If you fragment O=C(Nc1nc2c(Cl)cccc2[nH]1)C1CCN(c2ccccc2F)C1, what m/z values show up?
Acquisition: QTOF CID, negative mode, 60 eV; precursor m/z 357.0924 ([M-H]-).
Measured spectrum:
166.0179 -> 999; 130.0415 -> 303; 191.9970 -> 192; 110.0419 -> 139; 156.0200 -> 72; 129.0326 -> 51; 165.0094 -> 44; 90.0356 -> 31
Ion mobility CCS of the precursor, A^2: 183.7
